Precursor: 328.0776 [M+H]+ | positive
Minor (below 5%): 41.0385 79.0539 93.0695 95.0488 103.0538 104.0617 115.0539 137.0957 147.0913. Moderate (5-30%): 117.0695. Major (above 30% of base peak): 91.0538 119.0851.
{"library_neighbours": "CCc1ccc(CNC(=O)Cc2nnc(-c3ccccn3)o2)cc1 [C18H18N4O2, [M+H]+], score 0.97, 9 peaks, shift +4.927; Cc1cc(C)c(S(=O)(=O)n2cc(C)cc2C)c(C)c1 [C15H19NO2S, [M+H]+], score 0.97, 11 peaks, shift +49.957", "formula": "C13H17N3O3S2", "precursor_ion": "C13H18N3O3S2+", "fragments": "119.0851 C9H11+, 117.0695 C9H9+, 104.0617 C8H8+, 103.0538 C8H7+", "smiles": "COCc1nnc(NS(=O)(=O)c2c(C)cc(C)cc2C)s1", "instrument": "Orbitrap ID-X", "collision_energy": "60% (normalized)"}
